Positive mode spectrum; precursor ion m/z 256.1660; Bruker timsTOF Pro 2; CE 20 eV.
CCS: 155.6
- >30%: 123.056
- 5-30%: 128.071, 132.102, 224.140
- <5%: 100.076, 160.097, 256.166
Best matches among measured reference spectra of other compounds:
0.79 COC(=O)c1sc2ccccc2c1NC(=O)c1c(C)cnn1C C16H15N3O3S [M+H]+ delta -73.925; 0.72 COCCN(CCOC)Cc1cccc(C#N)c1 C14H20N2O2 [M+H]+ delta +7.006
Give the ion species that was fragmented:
[M+H]+
Mass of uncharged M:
255.1583
MolecularFormula:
C12H21N3O3
Give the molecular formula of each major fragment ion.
224.140 C11H18N3O2+; 160.097 C7H14NO3+; 132.102 C6H14NO2+; 128.071 C6H10NO2+; 123.056 C6H7N2O+
Losses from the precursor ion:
CH4O (methanol) to 224.140
What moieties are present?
amide; methoxy; pyrazole
Connectivity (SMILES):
COCCN(CCOC)C(=O)c1cnn(C)c1C
